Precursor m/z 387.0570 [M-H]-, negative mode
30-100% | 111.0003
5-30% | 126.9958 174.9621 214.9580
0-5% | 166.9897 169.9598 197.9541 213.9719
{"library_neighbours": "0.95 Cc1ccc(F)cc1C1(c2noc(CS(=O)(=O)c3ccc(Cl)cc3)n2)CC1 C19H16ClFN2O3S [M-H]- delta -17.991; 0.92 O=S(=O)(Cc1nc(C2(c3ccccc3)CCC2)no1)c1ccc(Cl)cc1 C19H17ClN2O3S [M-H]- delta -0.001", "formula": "C19H17ClN2O3S", "fragments": "174.9621 C6H4ClO2S-, 111.0003 C6H4Cl-", "rdbe": "12", "groups": "sulfone; benzene ring; aryl chloride", "smiles": "n1c(C2CCCc3ccccc32)noc1CS(=O)(=O)c1ccc(Cl)cc1", "instrument": "Bruker timsTOF Pro 2", "collision_energy": "60 eV", "ccs": "186.8"}
